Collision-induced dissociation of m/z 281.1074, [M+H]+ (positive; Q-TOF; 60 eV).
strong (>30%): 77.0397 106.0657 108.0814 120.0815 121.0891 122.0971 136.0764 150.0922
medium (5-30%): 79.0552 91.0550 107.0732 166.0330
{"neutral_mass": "280.0994", "precursor_ion": "C12H17N4O2S+", "fragments": "136.0764 C8H10NO+; 120.0815 C8H10N+; 108.0814 C7H10N+", "formula": "C12H16N4O2S", "rdbe": "7", "groups": "methoxy; thioether; pyridine", "smiles": "n1[nH]c(=O)n(C)c1SCc1ncc(C)c(OC)c1C"}
